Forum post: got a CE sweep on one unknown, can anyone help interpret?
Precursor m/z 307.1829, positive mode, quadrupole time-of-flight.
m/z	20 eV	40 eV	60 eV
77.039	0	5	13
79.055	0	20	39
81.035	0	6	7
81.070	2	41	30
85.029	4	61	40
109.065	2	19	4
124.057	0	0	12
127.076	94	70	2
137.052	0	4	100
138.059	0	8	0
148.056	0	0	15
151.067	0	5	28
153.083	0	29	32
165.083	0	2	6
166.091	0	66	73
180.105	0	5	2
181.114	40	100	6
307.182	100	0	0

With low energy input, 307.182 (C17H24FN2O2+) is the prominent product ion; with high energy input, 137.052 (C7H6FN2+) is.
ADDUCT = [M+H]+
FORMULA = C17H23FN2O2
SMILES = C1CN(C)c2ccc(F)cc2N(C(=O)CCC2CCCO2)C1
NAME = 1-(8-fluoro-5-methyl-2,3,4,5-tetrahydro-1H-1,5-benzodiazepin-1-yl)-3-(oxolan-2-yl)propan-1-one
